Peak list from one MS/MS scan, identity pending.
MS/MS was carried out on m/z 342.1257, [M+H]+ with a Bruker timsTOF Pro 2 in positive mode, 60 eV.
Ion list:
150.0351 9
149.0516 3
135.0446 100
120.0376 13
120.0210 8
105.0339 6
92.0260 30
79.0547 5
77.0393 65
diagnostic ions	105.0339 = benzoyl
formula	C18H16FN3O3
rdbe	12
groups	amide, methoxy, benzene ring, aryl fluoride
smiles	COc1ccccc1C(=O)NC(c1noc(C)n1)c1ccccc1F
